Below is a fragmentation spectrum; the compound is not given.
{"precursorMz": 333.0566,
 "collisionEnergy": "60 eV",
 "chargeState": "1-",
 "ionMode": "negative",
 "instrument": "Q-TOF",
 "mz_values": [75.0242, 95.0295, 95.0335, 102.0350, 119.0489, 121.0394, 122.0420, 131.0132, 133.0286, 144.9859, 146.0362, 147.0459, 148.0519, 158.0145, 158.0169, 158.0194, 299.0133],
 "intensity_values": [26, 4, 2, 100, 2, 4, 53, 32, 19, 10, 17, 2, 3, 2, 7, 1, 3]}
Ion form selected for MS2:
[M-H]-
So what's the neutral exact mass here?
334.0633
Ion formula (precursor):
C15H11ClFN4O2-
Which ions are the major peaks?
146.0362 C7H4N3O-; 122.0420 C7H5FN-; 102.0350 C7H4N-; 95.0295 C6H4F-; 75.0242 C6H3-
Interpret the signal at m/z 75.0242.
C6H3-
Q: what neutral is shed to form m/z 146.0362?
C8H7ClFNO
Which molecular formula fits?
C15H12ClFN4O2
RDB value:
11
Substructures:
amide; phenol; benzene ring; pyridine; pyrazole; aryl fluoride; aryl chloride
Q: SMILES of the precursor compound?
CN(C(=O)c1cnc2c(cnn2C)c1O)c1ccc(F)c(Cl)c1
